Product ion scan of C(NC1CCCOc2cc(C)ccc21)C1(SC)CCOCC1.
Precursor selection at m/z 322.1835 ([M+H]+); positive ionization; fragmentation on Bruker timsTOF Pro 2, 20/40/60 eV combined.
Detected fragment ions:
strong (>30%): 161.0977 [C11H13O+]
medium (5-30%): 146.0737 [C10H10O+] 133.1020 [C10H13+] 121.0659 [C8H9O+] 105.0710 [C8H9+]
weak (<5%): 145.0676 [C7H13OS+] 131.0500 [C9H7O+] 128.0630 [C10H8+]
